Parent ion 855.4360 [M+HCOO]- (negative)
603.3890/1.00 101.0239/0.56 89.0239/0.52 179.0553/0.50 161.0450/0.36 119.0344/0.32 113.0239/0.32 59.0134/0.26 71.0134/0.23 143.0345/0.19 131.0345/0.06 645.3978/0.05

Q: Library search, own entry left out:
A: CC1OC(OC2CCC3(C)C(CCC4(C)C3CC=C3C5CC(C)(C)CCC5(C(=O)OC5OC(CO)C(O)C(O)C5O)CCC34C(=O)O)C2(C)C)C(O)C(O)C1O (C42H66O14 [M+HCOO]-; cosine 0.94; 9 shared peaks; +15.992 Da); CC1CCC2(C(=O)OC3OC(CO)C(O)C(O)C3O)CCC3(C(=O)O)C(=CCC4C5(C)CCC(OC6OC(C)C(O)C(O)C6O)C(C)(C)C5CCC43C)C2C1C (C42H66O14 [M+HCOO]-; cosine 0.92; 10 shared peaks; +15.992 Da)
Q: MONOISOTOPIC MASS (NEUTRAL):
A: 810.4402
Q: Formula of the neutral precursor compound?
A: C42H66O15
Q: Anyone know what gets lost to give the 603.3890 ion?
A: C8H12O9
Q: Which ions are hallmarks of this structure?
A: 113.0239 = hexuronic-acid or hexose ring fragment, 59.0134 = acetate or sugar cross-ring ion
Q: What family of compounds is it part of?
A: Prenol lipids / Terpene glycosides
Q: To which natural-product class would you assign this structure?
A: Terpenoids > Triterpenoids
Q: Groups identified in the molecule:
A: carboxylic acid; ester; alcohol; glycoside
Q: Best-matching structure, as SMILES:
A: CC1CCC2(C(=O)OC3OC(CO)C(O)C(O)C3O)CCC3(C(=O)O)C(=CCC4C5(C)CCC(OC6OC(CO)C(O)C(O)C6O)C(C)(C)C5CCC43C)C2C1C
Q: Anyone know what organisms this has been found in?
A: Tetraena coccinea, Tetraena gaetula and others
Q: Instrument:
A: Orbitrap ID-X
Q: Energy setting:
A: NCE 20
